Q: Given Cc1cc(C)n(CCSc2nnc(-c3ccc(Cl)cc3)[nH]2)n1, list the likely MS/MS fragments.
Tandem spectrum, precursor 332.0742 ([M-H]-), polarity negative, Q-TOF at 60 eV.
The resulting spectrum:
95.0618:100 135.9968:3 178.0184:35 209.9909:23 210.9870:2
CCS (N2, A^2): 182.0
